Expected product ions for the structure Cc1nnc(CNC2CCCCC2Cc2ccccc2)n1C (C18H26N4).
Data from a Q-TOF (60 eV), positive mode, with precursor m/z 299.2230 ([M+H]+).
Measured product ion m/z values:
major (30-100%): 98.072 [C4H8N3+]	91.055 [C7H7+] | moderate (5-30%): 128.063 [C10H8+]	129.072 [C10H9+]	117.069 [C9H9+]	79.055 [C6H7+]	115.056 [C9H7+] | minor (0-5%): 127.054 [C10H7+]	93.072 [C7H9+]	127.098 [C5H11N4+]
